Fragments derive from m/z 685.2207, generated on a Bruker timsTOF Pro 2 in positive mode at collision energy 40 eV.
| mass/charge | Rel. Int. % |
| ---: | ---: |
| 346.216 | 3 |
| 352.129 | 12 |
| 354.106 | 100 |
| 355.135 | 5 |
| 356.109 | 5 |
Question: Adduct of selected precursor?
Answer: [2M+Na]+
Question: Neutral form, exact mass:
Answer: 331.1168
Question: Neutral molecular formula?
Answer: C16H17N3O5
Question: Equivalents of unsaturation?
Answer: 10
